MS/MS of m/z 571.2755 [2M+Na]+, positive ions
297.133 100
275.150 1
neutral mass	274.1430
formula	C14H18N4O2
fragments	297.133 C14H18N4NaO2+
instrument	Bruker timsTOF Pro 2
collision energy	20/40/60 eV combined
ccs	233.4
